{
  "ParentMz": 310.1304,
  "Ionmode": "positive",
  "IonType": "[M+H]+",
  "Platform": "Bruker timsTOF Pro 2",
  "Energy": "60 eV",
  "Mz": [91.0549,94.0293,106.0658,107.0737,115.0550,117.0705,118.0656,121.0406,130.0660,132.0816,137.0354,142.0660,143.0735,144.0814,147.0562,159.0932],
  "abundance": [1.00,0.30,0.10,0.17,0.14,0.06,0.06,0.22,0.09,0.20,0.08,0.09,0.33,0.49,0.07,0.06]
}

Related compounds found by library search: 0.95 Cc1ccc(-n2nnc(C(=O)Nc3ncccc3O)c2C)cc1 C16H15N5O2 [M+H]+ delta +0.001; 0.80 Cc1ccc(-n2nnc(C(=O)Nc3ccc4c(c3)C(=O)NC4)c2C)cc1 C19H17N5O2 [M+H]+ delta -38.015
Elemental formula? C16H15N5O2
Precursor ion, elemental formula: C16H16N5O2+
Assign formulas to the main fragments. 137.0354 C6H5N2O2+; 121.0406 C6H5N2O+; 94.0293 C5H4NO+; 91.0549 C7H7+
Inferred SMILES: c1(O)cccnc1NC(=O)c1nnn(-c2cccc(C)c2)c1C
State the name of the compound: N-(3-hydroxypyridin-2-yl)-5-methyl-1-(3-methylphenyl)-1H-1,2,3-triazole-4-carboxamide
